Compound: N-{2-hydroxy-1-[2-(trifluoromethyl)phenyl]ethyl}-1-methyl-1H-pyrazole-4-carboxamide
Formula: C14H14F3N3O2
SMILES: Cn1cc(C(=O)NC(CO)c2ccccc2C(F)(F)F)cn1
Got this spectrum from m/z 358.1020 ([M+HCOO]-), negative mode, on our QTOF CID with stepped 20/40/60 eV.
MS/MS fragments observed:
• m=81.046 h=2.0 (C4H5N2-)
• m=134.041 h=2.6
• m=145.027 h=2.2 (C7H4F3-)
• m=180.033 h=7.4
• m=200.040 h=10.7
• m=222.069 h=7.4
• m=227.051 h=3.8
• m=242.073 h=11.0 (C13H9FN3O-)
• m=262.080 h=11.2 (C13H10F2N3O-)
• m=282.087 h=100.0 (C13H11F3N3O-)
• m=312.095 h=3.3 (C14H13F3N3O2-)
Collision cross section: 176.1
